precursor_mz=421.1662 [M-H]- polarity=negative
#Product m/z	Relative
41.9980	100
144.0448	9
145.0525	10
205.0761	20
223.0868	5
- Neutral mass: 422.1743
- Formulas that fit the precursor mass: C16H28FN4O6P (+1.0 ppm), C26H22N4O2 (-1.9 ppm), C13H29F3N6O2S2 (-2.5 ppm), C19H27F4N2O2P (-2.7 ppm), C14H19F5N10 (+4.8 ppm); 90 CHNOPSFCl formulas within 5 ppm
- Formula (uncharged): C26H22N4O2
- Which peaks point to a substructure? 41.9980 = cyanate
- Give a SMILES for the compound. COc1ccc2[nH]cc(CCNC(=O)c3cc(-c4ccccn4)nc4ccccc34)c2c1
- Library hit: N-[2-(5-METHOXY-1H-INDOL-3-YL)ETHYL]-2-(PYRIDIN-2-YL)QUINOLINE-4-CARBOXAMIDE
- Which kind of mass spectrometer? Orbitrap ID-X
- CE: NCE 60
